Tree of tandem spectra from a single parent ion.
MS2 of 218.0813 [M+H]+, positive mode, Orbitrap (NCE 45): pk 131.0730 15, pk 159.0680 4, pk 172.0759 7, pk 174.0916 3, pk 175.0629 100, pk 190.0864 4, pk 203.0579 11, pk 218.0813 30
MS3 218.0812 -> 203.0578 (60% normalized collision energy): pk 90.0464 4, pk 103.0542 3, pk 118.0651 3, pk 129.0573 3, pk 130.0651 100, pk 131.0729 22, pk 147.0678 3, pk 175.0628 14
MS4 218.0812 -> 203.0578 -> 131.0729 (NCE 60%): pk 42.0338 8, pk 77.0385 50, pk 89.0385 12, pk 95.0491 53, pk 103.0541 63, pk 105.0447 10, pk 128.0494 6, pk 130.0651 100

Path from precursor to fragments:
C12H12NO3+ -(CH3)-> C11H9NO3+ -(C2O3)-> C9H9N+
1. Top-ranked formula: C12H11NO3
2. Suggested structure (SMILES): COc1ccc2nc(C)cc(C(=O)O)c2c1
3. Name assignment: 6-methoxy-2-methylquinoline-4-carboxylic acid
